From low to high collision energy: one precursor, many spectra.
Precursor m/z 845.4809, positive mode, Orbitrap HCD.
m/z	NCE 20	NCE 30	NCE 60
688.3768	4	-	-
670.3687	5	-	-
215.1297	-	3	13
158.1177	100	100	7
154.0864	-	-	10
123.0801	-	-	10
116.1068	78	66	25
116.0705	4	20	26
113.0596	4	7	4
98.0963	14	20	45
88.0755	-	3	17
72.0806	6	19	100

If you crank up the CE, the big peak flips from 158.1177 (C8H16NO2+) to 72.0806 (C4H10N+).
adduct: [M+H]+
fragments: 215.1297 C12H15N4+; 158.1177 C8H16NO2+; 154.0864 C8H12NO2+; 123.0801 C8H11O+; 116.1068 C6H14NO+; 116.0705 C5H10NO2+; 98.0963 C6H12N+; 88.0755 C4H10NO+
formula: C43H65FN6O10
smiles: CCC1OC(=O)C(C)(F)C(=O)C(C)C(OC2OC(C)CC(N(C)C)C2O)C(C)(OC)CC(C)C(=O)C(C)C2N(CCCCn3cc(-c4cccc(N)c4)nn3)C(=O)OC12C
name: Solithromycin
